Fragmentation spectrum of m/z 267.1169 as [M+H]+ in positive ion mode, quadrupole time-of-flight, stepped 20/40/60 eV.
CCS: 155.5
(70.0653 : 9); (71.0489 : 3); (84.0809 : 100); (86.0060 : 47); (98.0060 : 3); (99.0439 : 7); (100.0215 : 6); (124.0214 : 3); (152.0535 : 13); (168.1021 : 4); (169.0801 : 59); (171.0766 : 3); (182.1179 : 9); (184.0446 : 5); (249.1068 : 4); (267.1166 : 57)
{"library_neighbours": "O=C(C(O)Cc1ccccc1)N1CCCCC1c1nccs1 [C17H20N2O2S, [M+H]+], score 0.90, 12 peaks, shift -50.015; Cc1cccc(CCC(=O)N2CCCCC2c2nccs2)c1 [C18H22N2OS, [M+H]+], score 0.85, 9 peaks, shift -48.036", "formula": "C13H18N2O2S", "smiles": "O=C(C1CCOC1)N1CCCCC1c1nccs1"}
